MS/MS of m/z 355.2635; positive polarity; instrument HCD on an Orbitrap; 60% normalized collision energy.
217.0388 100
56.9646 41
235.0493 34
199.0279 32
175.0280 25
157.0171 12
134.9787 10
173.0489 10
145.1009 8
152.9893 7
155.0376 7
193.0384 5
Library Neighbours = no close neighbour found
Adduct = [M+H-2H2O]+
Candidate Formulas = C17H38N6O2S (-0.9 ppm), C24H38O4 (+0.9 ppm), C25H39FS (+4.4 ppm); 13 CHNOPSFCl formulas within 5 ppm
Formula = C24H38O4
